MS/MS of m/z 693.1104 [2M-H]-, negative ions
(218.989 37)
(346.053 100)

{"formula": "C14H18ClNO5S", "precursor_ion": "C28H35Cl2N2O10S2-", "fragments": "346.053 C14H17ClNO5S-; 218.989 C8H8ClO3S-", "rdbe": "6", "smiles": "COCc1cc(Cl)cc(S(=O)(=O)N2CCCCC2C(=O)O)c1", "name": "1-[3-chloro-5-(methoxymethyl)benzenesulfonyl]piperidine-2-carboxylic acid", "instrument": "Bruker timsTOF Pro 2", "collision_energy": "40 eV", "ccs": "241.4"}
